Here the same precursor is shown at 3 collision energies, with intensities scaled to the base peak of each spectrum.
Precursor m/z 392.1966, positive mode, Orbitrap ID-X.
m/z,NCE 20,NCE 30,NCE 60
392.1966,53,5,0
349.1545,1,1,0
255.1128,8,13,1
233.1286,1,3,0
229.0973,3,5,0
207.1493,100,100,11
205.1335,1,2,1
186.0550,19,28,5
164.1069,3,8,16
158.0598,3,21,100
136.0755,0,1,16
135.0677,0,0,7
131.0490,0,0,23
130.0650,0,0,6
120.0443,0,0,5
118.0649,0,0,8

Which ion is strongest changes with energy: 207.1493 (C12H19N2O+) at the low end, 158.0598 (C10H8NO+) at the high end.
Give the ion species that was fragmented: [M+H]+. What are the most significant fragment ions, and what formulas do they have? 255.1128 C15H15N2O2+; 207.1493 C12H19N2O+; 186.0550 C11H8NO2+; 164.1069 C10H14NO+; 158.0598 C10H8NO+; 136.0755 C8H10NO+; 131.0490 C9H7O+. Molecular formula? C23H25N3O3. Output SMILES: CCOc1ccccc1N1CCN(C(=O)Cc2cc3ccccc3c(=O)[nH]2)CC1.
